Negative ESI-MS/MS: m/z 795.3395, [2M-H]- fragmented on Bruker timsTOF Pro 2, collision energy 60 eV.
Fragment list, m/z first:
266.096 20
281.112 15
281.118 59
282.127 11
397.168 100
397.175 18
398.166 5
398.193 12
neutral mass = 398.1743
precursor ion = C48H43N8O4-
fragments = 397.168 C24H21N4O2-
formula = C24H22N4O2
rdbe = 16
groups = tertiary amine, nitrile, benzene ring, pyrimidine
smiles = c1(OCc2cccc(C#N)c2)cccc(C=Cc2nc3c(c(=O)[nH]2)CN(C)CC3)c1
